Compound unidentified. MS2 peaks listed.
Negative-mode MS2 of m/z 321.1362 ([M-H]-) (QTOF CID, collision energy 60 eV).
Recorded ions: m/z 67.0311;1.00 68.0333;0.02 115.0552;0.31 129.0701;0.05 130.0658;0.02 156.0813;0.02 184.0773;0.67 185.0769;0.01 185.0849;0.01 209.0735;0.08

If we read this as [M-H]-, the neutral should be 321.1362 + 1.0073 = 322.1435 Da.
formula_candidates=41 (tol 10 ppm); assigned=C18H18N4O2; error=+1.6 ppm; rdbe=12
Breaking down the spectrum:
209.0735 C13H9N2O-, loss of C5H8N2O
184.0773 C12H10NO-, loss of C6H7N3O
67.0311 C3H3N2-, loss of C15H14N2O2
Cleavage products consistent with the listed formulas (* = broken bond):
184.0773 *c1ccc(-c2cccc(C)c2)[nH]c1=O
67.0311 *n1ccnc1
Everything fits Cc1cccc(-c2ccc(C(=O)NCCn3ccnc3)c(=O)[nH]2)c1, a C18H18N4O2 molecule.
